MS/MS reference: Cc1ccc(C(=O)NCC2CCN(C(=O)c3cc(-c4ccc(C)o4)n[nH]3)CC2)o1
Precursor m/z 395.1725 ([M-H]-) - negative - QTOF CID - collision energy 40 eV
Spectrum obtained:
above 30% of base peak: m/z 313.132
5-30%: m/z 147.057	190.063	270.125	271.122	285.137	395.174
below 5%: m/z 81.035	106.030	124.041	216.041	353.162
